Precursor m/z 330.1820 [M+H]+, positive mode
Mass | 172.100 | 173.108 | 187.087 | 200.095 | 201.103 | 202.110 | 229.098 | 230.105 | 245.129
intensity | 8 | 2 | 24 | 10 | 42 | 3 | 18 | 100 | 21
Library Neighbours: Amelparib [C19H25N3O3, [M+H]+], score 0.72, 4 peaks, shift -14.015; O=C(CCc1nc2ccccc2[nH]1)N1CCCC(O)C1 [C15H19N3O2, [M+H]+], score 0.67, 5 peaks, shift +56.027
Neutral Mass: 329.1739
Candidate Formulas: C18H23N3O3 (+2.4 ppm), C15H27ClF3NO (+4.2 ppm), C9H28N7O2PS (-4.7 ppm), C13H24ClN7O (+5.0 ppm); 18 CHNOPSFCl formulas within 5 ppm
Formula: C18H23N3O3
Fragments: 245.129 C14H17N2O2+; 230.105 C13H14N2O2+; 229.098 C13H13N2O2+; 201.103 C12H13N2O+; 200.095 C12H12N2O+
Groups: methoxy, urea, benzene ring, pyridine
Smiles: COc1cc(OC)c2nc(C)c3c(c2c1)CN(C(=O)NC(C)C)C3
Name: N-isopropyl-6,8-dimethoxy-4-methyl-1,3-dihydro-2H-pyrrolo[3,4-c]quinoline-2-carboxamide
Instrument: Orbitrap ID-X
Collision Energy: NCE 60
